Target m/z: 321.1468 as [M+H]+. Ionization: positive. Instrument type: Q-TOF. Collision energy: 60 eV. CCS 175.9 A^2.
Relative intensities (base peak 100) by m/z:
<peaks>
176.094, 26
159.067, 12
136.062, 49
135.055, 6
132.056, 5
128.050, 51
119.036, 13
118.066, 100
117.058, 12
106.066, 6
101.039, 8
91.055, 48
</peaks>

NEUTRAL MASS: 320.1386
PRECURSOR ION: C17H17N6O+
FRAGMENTS: 176.094 C8H10N5+, 136.062 C5H6N5+, 128.050 C9H6N+, 118.066 C8H8N+, 91.055 C7H7+
DIAGNOSTIC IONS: 136.062 = protonated adenine; 91.055 = benzyl/tropylium
FORMULA: C17H16N6O
RDBE: 13
GROUPS: lactam; aniline nitrogen; benzene ring; imidazole; pyrimidine
SMILES: O=C1Nc2ccccc2CC1Nc1ncnc2c1ncn2C1CC1
